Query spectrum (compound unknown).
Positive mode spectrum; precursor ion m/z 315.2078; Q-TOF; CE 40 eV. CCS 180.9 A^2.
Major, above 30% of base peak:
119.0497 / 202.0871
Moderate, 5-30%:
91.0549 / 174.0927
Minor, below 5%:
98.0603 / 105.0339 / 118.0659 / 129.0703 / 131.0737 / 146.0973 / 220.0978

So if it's [M+H]+, the molecule itself is 315.2078 - 1.0073 = 314.2005 Da.
Formula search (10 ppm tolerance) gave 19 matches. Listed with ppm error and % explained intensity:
C12H26N8S +1.3 ppm, 42%
C19H26N2O2 +3.5 ppm, 99%
C14H27ClN6 +6.2 ppm, 94%
C12H23FN8O +8.4 ppm, 94%
Formula C19H26N2O2 matches the most product ion signal (+3.5 ppm, 8 rings plus double bonds).
With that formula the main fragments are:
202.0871 C12H12NO2+, loss of C7H15N
174.0927 C11H12NO+, loss of C8H15NO
146.0973 C10H12N+, loss of C9H15NO2
119.0497 C8H7O+, loss of C11H20N2O
91.0549 C7H7+, loss of C12H20N2O2; benzyl/tropylium
Formula C19H26N2O2 - structure CCCC1(CNC(=O)c2cccc(CN3CCCC3=O)c2)CC1.
